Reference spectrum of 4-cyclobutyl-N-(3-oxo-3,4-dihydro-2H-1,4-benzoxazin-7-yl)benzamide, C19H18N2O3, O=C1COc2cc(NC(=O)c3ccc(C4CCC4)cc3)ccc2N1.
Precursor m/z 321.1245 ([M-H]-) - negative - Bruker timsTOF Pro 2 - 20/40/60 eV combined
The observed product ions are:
161.036 : 21, 175.015 : 48, 189.031 : 32, 251.083 : 506, 265.098 : 44, 278.070 : 30, 279.114 : 43, 293.094 : 399, 321.125 : 1000
Ion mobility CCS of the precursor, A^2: 187.2
